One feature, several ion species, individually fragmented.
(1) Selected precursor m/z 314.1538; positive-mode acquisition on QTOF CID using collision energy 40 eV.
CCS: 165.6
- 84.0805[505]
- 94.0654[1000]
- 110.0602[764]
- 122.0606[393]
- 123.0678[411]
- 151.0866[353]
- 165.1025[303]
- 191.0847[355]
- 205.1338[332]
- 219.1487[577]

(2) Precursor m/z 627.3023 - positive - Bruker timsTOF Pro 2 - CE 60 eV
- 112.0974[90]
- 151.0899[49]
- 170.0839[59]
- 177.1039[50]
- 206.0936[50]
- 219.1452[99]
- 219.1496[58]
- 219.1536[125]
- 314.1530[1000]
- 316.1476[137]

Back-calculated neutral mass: 313.1465 from 314.1538 as [M+H]+, 313.1475 from 627.3023 as [2M+H]+.
FORMULA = C14H23N3O3S
FRAGMENTS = from the [2M+H]+ precursor, 314.1530 C14H24N3O3S+, 219.1496 C13H19N2O+, 177.1039 C10H13N2O+, 151.0899 C5H15N2OS+
SMILES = Cn1ccc(CN2CCCCC2CNS(C)(=O)=O)cc1=O
